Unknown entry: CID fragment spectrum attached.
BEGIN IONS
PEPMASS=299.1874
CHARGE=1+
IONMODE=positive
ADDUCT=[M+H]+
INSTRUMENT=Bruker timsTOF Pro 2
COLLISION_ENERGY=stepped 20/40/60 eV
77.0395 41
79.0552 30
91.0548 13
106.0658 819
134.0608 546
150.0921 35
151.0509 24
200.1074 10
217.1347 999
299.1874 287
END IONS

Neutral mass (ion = [M+H]+): 299.1874 - 1.0073 = 298.1801 Da.
10 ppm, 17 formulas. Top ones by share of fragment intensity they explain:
C14H23FN4O2 -1.3 ppm, 60%
C17H22N4O +2.6 ppm, 99%
C15H27N2O2P -3.0 ppm, 60%
C10H19FN10 +7.7 ppm, 99%
C14H26N4OS -8.7 ppm, 59%
The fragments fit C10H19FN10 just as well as C17H22N4O, but the true formula is C17H22N4O (+2.6 ppm, RDBE 9).
The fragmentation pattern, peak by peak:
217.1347 C13H17N2O+, loss of C4H6N2
134.0608 C8H8NO+, loss of C9H15N3
106.0658 C7H8N+, loss of C10H15N3O
79.0552 C6H7+, loss of C11H16N4O
77.0395 C6H5+, loss of C11H18N4O; phenyl
Fragmentation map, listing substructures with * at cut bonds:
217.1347 *C1CCCN(Cc2ccc(C(N)=O)cc2)C1
134.0608 *Cc1ccc(C(N)=O)cc1
79.0552 *c1ccc(*)cc1
77.0395 *c1ccc(*)cc1
Hence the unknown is Cc1cnn(C2CCCN(Cc3ccc(C(N)=O)cc3)C2)c1, corresponding to C17H22N4O.
A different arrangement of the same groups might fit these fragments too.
